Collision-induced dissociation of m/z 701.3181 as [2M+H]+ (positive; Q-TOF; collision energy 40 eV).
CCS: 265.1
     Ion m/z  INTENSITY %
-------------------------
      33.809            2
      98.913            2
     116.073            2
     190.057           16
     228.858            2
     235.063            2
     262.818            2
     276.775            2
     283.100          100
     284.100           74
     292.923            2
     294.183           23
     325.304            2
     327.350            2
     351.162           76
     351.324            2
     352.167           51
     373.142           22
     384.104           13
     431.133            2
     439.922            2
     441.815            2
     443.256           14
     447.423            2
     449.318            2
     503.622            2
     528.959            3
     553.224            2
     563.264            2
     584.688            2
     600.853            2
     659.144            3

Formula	C20H19FN4O
Precursor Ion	C40H39F2N8O2+
